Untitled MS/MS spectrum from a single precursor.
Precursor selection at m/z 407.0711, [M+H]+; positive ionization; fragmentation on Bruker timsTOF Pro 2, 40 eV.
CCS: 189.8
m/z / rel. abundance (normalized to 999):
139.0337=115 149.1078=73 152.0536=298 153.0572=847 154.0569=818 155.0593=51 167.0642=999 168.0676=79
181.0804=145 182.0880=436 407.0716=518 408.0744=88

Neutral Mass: 406.0633
Precursor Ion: C16H18F3N2O3S2+
Fragments: 167.0642 C8H11N2S+
Formula: C16H17F3N2O3S2
Rdbe: 8
Groups: sulfonamide; benzene ring; thiazole; aryl fluoride
Smiles: n1c(C)sc2c1CCCC2N(C)S(=O)(=O)c1ccc(OC(F)F)c(F)c1
